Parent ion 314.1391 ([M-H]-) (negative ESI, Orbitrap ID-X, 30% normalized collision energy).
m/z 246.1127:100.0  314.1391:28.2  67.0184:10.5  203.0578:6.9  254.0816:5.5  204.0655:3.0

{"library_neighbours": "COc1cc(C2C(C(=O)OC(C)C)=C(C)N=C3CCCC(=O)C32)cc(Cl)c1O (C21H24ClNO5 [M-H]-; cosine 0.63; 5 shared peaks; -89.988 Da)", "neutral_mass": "315.1471", "formula": "C18H21NO4", "fragments": "254.0816 C15H12NO3-, 246.1127 C14H16NO3-, 204.0655 C11H10NO3-, 203.0578 C11H9NO3-, 67.0184 C4H3O-", "smiles": "CC1=C(C(=O)OC(C)C)C(c2ccco2)C2=C(CCCC2=O)N1"}
